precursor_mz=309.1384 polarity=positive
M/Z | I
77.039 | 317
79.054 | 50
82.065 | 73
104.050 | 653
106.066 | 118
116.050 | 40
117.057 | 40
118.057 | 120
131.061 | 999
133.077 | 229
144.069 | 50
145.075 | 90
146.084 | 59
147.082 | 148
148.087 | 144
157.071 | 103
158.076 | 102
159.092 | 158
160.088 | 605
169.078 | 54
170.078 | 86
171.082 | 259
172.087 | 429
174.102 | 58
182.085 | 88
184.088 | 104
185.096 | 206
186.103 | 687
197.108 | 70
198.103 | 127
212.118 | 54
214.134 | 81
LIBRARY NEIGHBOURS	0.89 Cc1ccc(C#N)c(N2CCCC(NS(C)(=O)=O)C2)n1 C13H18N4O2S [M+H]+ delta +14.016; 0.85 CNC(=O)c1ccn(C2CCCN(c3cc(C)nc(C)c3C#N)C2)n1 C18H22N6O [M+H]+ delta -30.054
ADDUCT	[M+H]+
FORMULA	C14H20N4O2S
FRAGMENTS	186.103 C11H12N3+, 131.061 C8H7N2+, 104.050 C7H6N+
SMILES	Cc1cc(C)c(C#N)c(N2CCCC(NS(C)(=O)=O)C2)n1
INSTRUMENT	Bruker timsTOF Pro 2
COLLISION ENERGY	60 eV
CCS	167.8
